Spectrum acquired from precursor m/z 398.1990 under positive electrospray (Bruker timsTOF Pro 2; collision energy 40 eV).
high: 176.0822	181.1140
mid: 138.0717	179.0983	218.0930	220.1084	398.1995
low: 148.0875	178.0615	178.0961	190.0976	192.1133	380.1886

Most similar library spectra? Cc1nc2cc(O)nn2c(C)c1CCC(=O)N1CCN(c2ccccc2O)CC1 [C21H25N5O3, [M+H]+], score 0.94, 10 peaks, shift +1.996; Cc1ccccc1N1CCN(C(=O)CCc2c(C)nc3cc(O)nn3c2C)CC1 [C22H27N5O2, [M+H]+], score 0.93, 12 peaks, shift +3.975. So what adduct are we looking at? [M+H]+. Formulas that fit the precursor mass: C14H29F5N3O2P (-0.1 ppm), C22H28N3O2P (-0.5 ppm), C21H24FN5O2 (+0.8 ppm), C17H29F2NO7 (+1.3 ppm), C11H27F4N7O2S (+8.6 ppm); 69 CHNOPSFCl formulas within 10 ppm. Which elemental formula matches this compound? C21H24FN5O2. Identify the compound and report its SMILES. Cc1nc2cc(O)nn2c(C)c1CCC(=O)N1CCN(c2ccccc2F)CC1.
